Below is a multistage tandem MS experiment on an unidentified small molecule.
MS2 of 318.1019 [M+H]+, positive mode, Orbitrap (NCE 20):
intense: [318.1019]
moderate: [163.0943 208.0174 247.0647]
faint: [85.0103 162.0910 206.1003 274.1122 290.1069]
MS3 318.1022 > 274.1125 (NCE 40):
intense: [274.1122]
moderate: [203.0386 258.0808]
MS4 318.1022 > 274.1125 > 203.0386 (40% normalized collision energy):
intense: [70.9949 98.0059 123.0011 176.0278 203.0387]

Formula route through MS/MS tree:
C14H16N5O2S+ -(CO2)-> C13H16N5S+ -(C4H9N)-> C9H7N4S+
formula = C14H15N5O2S
smiles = CC1CN(C(=O)c2csc(-c3ncccn3)n2)CC(=O)N1C
